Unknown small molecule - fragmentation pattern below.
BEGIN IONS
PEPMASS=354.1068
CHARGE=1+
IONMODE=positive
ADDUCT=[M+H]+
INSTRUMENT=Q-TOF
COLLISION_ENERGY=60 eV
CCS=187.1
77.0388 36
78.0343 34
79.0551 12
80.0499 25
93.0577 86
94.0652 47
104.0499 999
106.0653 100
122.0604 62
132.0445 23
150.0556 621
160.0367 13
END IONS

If [M+H]+ is correct, the neutral compound is 354.1068 - 1.0073 = 353.0995 Da.
Accurate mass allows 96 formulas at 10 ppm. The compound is C16H14F3N3O3 (+2.3 ppm, 10 rings plus double bonds).
So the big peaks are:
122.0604 C7H8NO+, loss of C9H7F3N2O2
106.0653 C7H8N+, loss of C9H7F3N2O3
104.0499 C7H6N+, loss of C9H9F3N2O3
94.0652 C6H8N+, loss of C10H7F3N2O3
93.0577 C6H7N+, loss of C10H8F3N2O3
78.0343 C5H4N+, loss of C11H11F3N2O3
77.0388 C6H5+, loss of C10H10F3N3O3
Everything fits Cc1nc(C(F)(F)F)ccc1C(=O)NC(Cc1ccncc1)C(=O)O, a C16H14F3N3O3 molecule.
